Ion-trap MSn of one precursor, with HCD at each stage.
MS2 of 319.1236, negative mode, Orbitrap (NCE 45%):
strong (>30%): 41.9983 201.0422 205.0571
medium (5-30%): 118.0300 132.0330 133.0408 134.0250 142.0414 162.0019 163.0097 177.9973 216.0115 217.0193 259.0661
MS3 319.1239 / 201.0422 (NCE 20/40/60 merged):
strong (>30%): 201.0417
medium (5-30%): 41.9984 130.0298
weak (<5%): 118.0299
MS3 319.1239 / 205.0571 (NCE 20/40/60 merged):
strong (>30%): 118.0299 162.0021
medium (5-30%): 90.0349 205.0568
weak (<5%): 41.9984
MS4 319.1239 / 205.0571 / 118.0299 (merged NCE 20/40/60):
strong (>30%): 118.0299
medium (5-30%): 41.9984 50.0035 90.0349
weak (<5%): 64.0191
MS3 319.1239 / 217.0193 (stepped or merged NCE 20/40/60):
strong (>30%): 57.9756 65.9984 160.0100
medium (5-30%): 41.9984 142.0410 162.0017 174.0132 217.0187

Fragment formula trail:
C15H19N4O2S-, minus C6H14S gives C9H5N4O2-
C15H19N4O2S-, minus C6H14O gives C9H5N4OS-
Q: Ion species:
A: [M-H]-
Q: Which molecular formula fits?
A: C15H20N4O2S
Q: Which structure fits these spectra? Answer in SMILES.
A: c1(SCCC)n[nH]c(=O)nc1Nc1ccccc1OC(C)C
